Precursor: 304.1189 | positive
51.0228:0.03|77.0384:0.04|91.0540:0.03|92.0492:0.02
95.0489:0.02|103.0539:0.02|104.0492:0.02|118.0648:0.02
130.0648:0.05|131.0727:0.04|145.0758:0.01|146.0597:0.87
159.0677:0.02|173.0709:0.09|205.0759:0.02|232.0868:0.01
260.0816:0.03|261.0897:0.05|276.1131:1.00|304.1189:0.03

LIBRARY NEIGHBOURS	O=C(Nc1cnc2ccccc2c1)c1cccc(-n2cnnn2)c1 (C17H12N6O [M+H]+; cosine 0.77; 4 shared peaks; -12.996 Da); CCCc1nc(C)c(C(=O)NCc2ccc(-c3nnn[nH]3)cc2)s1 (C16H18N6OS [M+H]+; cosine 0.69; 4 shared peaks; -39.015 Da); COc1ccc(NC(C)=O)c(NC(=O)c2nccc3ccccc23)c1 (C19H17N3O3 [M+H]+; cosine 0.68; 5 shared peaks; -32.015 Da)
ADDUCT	[M+H]+
NEUTRAL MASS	303.1120
FORMULA	C17H13N5O
GROUPS	benzene ring, pyridine
SMILES	c1ccccc1-n1nnnc1-c1cn(C)c2ccccc2c1=O
INSTRUMENT	Orbitrap ID-X, MSn scans merged into one pseudo-MS2
COLLISION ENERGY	stepped or merged NCE 15/20/40/60
